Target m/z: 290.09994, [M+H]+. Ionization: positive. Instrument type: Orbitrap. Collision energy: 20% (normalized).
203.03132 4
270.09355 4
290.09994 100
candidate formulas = C13H14F3NO3 (+0.3 ppm), C9H13F2N7S (+1.9 ppm), C16H16FNOS (-3.5 ppm), C9H16N5O4P (-4.6 ppm); 21 CHNOPSFCl formulas within 5 ppm
formula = C13H14F3NO3
fragments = 270.09355 C13H14F2NO3+; 203.03132 C9H6F3O2+
neutral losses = FH (hydrogen fluoride) to 270.09355; C4H9NO (morpholine) to 203.03132
smiles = O=C(O)c1ccc(CN2CCOCC2)c(C(F)(F)F)c1
